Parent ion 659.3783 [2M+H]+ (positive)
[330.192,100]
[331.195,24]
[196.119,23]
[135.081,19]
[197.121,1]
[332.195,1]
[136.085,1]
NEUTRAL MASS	329.1852
FORMULA	C17H23N5O2
GROUPS	amide; methoxy; secondary amine; benzene ring; piperidine
SMILES	COc1ccccc1C(C)NC(=O)c1cn(C2CCNCC2)nn1
NAME	N-[1-(2-methoxyphenyl)ethyl]-1-(piperidin-4-yl)-1H-1,2,3-triazole-4-carboxamide
INSTRUMENT	Bruker timsTOF Pro 2
COLLISION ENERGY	20 eV
CCS	267.3
